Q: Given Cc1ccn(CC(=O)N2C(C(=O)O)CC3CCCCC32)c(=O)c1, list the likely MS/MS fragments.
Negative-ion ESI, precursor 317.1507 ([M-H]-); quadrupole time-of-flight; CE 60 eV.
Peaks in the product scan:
+ below 5% at m/z 107.038 [C6H5NO-],79.055 [C6H7-],95.051 [C6H7O-],106.031 [C6H4NO-],189.072,131.037,150.059 [C8H8NO2-],121.052,146.062,255.150.
++ 5-30% at m/z 92.050 [C6H6N-],135.034 [C7H5NO2-],122.060,131.060.
+++ above 30% of base peak at m/z 108.047 [C6H6NO-],168.102.
